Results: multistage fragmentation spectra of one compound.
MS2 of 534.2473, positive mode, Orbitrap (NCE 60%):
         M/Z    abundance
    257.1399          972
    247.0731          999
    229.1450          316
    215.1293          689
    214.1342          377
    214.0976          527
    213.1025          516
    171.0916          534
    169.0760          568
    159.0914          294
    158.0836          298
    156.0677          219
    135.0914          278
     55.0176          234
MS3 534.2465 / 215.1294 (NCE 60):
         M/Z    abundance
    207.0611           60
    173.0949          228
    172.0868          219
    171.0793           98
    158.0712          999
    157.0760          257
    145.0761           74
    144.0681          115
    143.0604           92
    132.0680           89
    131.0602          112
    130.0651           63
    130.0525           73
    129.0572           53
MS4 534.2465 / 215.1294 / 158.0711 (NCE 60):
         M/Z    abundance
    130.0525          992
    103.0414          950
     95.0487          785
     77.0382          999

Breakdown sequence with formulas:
C30H31F3N5O+, minus C18H16F3NO gives C12H15N4+, minus C3H7N gives C9H8N3+
adduct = [M+H]+
formula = C30H30F3N5O
smiles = CNC(=O)CCc1cc(-c2ccc(-c3ccc(C(F)(F)F)cc3)cc2)nn1-c1ccc(N2CCNCC2)cc1
name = ILK-IN-2
